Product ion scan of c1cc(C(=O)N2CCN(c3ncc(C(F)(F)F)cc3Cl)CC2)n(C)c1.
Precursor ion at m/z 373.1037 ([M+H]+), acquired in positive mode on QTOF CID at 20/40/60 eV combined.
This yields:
80.0500 : 6 / 108.0448 : 100 / 292.0463 : 6 / 373.1052 : 4
Ion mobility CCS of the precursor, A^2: 179.4
